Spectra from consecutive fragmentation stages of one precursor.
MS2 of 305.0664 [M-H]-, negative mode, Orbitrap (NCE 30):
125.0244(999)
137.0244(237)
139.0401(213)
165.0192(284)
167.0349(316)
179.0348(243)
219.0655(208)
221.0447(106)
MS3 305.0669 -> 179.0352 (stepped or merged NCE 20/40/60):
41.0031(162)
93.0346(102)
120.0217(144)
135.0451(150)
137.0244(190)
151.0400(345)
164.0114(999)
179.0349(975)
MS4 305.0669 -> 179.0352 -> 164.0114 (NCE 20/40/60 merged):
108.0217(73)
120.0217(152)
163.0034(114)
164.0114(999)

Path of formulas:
C15H13O7- -(C6H6O3)-> C9H7O4- -(CH3)-> C8H4O4-
FORMULA	C15H14O7
CLASS	Flavonoids / Flavans
SMILES	Oc1cc(O)c2c(c1)OC(c1cc(O)c(O)c(O)c1)C(O)C2
NAME	(+)-epigallocatechin
